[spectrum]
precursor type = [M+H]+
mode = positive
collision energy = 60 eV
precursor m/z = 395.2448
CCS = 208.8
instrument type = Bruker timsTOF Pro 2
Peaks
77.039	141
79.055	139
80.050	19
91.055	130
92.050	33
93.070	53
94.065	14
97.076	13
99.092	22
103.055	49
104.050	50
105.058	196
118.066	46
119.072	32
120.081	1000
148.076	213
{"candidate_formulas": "C23H30N4O2 (+1.6 ppm), C16H27FN10O (+5.6 ppm), C21H29F3N4 (+7.8 ppm), C11H27F5N10 (+8.9 ppm), C15H31FN6O5 (+8.9 ppm); 45 CHNOPSFCl formulas within 10 ppm", "formula": "C23H30N4O2", "fragments": "148.076 C9H10NO+; 120.081 C8H10N+; 105.058 C7H7N+; 79.055 C6H7+; 77.039 C6H5+", "smiles": "Cc1cccc(C)c1NC(=O)CN1CCN(C(=O)c2cccc(N(C)C)c2)CC1"}
